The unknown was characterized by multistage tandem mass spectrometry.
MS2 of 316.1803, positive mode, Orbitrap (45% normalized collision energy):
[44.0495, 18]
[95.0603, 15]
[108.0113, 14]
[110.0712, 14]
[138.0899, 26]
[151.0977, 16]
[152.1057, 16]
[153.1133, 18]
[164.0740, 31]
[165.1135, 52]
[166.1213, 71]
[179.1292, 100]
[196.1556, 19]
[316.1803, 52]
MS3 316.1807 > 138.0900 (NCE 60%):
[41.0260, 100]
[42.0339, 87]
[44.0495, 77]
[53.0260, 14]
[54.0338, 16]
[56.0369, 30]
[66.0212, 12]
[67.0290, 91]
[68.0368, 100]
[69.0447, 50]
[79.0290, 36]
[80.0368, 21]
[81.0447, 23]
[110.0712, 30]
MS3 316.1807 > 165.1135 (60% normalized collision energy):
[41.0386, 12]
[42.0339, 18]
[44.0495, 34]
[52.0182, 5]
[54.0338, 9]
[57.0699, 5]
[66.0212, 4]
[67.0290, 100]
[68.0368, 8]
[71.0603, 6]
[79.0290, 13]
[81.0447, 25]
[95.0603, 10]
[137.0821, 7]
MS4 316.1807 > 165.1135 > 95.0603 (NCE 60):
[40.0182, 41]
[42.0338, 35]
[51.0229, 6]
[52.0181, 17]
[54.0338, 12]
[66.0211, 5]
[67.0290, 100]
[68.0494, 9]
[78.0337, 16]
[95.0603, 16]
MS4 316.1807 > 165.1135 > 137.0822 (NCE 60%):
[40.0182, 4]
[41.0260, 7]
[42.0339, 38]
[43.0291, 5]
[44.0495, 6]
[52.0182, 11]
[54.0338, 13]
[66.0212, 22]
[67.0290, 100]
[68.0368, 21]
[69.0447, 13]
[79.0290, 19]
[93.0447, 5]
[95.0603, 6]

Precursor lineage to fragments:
C13H26N5O2S+ -(C7H16NO2S)-> C6H10N4+
C13H26N5O2S+ -(C5H13NO2S)-> C8H13N4+ -(C3H6N2)-> C5H7N2+
C13H26N5O2S+ -(C5H13NO2S)-> C8H13N4+ -(C2H4)-> C6H9N4+
Question: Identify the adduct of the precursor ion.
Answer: [M+H]+
Question: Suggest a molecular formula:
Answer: C13H25N5O2S
Question: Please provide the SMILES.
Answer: CCCCS(=O)(=O)NCCNc1cc(NCC)nc(C)n1
